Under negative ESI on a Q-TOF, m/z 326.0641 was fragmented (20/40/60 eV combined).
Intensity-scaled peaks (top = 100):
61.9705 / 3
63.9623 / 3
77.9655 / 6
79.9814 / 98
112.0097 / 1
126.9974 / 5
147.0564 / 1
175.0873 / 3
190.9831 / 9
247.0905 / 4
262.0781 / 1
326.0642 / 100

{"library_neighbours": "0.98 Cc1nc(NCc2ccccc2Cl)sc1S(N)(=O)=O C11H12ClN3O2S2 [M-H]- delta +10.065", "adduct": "[M-H]-", "formula": "C13H17N3O3S2", "groups": "sulfonamide; benzene ring; thiazole", "smiles": "CCOc1ccccc1CNc1nc(C)c(S(N)(=O)=O)s1"}
